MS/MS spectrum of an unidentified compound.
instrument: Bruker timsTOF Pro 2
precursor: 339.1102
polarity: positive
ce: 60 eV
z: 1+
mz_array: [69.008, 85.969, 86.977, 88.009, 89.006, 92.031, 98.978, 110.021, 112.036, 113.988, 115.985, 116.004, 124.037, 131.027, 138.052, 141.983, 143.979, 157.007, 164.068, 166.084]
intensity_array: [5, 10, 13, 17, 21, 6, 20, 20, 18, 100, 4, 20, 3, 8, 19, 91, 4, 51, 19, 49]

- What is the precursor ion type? [M+H]+
- What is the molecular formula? C12H17F3N4O2S
- Canonical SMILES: COc1cnc(NC(=O)NCC2CCN(CC(F)(F)F)C2)s1
